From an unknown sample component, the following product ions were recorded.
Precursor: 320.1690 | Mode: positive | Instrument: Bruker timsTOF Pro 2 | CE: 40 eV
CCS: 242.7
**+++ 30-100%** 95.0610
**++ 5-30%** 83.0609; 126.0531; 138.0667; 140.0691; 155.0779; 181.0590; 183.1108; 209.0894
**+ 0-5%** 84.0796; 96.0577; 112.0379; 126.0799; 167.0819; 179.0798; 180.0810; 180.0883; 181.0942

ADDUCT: [M+H]+
NEUTRAL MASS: 319.1620
PRECURSOR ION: C13H21F3N5O+
FORMULA: C13H20F3N5O
NAME: N-[(1-methyl-1H-pyrazol-4-yl)methyl]-4-(2,2,2-trifluoroethyl)-1,4-diazepane-1-carboxamide
SMILES: Cn1cc(CNC(=O)N2CCCN(CC(F)(F)F)CC2)cn1
